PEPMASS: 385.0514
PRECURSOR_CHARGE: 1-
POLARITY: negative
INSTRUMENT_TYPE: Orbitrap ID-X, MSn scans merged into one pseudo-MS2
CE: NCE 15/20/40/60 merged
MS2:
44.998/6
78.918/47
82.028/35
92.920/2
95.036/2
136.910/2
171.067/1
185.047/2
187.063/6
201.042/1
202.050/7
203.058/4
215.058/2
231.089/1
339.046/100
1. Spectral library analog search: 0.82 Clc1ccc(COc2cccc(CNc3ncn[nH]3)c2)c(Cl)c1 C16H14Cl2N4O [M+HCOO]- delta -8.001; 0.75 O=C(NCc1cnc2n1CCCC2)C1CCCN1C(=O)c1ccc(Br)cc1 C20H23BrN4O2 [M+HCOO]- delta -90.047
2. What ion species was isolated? [M+HCOO]-
3. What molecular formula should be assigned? C13H17BrN4O2
4. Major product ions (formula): 339.046 C13H16BrN4O2-, 82.028 C2H2N4-, 78.918 Br-
5. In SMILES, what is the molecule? O(CC)c1c(Br)cc(CNc2ncn[nH]2)cc1OCC
6. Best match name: N-(3-bromo-4,5-diethoxybenzyl)-1H-1,2,4-triazol-3-amine
